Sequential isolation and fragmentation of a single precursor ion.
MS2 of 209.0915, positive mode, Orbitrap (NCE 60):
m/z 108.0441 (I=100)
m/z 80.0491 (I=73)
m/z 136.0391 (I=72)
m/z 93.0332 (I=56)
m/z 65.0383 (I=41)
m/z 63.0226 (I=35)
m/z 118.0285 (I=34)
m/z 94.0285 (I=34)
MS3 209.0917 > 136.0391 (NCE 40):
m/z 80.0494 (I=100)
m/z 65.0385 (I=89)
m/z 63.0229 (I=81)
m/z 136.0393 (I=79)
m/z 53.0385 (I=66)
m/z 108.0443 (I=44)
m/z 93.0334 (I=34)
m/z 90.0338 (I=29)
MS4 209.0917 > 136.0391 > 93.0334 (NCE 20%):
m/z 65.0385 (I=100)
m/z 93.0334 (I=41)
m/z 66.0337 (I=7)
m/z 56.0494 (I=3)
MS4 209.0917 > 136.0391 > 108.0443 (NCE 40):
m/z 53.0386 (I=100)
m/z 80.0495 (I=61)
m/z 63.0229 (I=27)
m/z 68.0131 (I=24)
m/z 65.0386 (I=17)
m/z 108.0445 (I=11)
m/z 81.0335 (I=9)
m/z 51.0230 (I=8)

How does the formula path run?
C10H13N2O3+ -(C3H7NO)-> C7H6NO2+ -(CHNO)-> C6H5O+
C10H13N2O3+ -(C3H7NO)-> C7H6NO2+ -(CO)-> C6H6NO+
1. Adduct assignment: [M+H]+
2. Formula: C10H12N2O3
3. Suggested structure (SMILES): Cc1nc(C(=O)N(C)C)ccc1C(=O)O
